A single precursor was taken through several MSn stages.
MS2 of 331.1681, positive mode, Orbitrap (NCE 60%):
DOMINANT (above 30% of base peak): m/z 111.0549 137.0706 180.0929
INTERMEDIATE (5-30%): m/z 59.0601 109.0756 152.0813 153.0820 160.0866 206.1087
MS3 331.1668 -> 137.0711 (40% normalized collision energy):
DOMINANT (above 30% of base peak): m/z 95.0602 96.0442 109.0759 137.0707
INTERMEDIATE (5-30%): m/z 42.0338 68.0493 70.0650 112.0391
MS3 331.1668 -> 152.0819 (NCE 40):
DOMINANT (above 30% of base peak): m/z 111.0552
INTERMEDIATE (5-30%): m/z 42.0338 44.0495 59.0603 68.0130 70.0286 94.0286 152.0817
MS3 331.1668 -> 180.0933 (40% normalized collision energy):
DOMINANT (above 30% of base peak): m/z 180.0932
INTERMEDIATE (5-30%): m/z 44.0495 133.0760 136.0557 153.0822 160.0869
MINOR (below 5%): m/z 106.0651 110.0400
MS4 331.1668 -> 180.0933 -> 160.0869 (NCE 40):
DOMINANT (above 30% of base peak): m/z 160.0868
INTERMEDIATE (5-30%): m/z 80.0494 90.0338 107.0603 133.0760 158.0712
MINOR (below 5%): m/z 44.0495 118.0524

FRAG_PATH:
C16H20FN6O+ -(C9H11FN4)-> C7H9N2O+
C16H20FN6O+ -(C9H10FN3)-> C7H10N3O+
C16H20FN6O+ -(C7H9N3O)-> C9H11FN3+ -(FH)-> C9H10N3+
Question: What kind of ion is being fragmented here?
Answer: [M+H]+
Question: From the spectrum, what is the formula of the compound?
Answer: C16H19FN6O
Question: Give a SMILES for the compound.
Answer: c1(=O)cc(N2CCN(c3ncnc(C4CC4)c3F)CC2)ncn1C
